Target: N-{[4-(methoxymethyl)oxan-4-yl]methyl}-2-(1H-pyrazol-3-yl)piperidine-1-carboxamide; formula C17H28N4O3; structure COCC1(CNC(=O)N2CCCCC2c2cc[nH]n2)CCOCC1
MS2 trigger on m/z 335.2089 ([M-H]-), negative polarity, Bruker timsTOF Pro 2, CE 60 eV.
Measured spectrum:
Tall (>30%): 67.0306 150.1037. Medium (5-30%): 93.0456 148.0878. Short (<5%): 106.0541.
Collision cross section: 181.3
